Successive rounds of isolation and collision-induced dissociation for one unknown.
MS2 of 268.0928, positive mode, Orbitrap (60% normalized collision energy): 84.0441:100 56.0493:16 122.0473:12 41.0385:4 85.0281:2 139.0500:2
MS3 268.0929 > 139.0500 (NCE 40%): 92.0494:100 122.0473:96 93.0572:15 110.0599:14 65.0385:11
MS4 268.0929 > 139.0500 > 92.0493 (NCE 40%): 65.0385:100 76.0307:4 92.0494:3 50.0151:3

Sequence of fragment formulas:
C11H14N3O5+ -(C5H7NO3)-> C6H7N2O2+ -(HNO2)-> C6H6N+
Question: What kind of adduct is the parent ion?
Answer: [M+H]+
Question: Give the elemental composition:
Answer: C11H13N3O5
Question: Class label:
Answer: Carboxylic acids and derivatives / Amino acids, peptides, and analogues
Question: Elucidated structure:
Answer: NC(CCC(=O)Nc1ccc([N+](=O)[O-])cc1)C(=O)O
